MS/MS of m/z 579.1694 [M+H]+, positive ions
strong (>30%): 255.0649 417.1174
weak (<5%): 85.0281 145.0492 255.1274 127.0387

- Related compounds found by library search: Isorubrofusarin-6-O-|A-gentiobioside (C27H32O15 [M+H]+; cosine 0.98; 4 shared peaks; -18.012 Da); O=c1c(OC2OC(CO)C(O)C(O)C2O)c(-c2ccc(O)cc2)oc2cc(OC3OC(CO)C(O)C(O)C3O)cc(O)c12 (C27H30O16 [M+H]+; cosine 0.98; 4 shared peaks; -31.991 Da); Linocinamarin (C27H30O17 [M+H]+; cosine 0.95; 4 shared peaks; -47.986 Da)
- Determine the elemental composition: C27H30O14
- What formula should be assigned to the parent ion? C27H31O14+
- Detected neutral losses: C6H10O5 (an anhydrohexose) to 417.1174
- Classification: Flavonoids
- What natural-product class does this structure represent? Shikimates and Phenylpropanoids / Flavonoids / Flavones
- Report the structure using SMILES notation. c1(=O)cc(-c2ccccc2)oc2cc(OC3OC(COC4OC(CO)C(O)C(O)C4O)C(O)C(O)C3O)cc(O)c12
- Common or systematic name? Chrysin 7-O-beta-gentiobioside
- Instrument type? Orbitrap ID-X
- Collision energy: NCE 20%
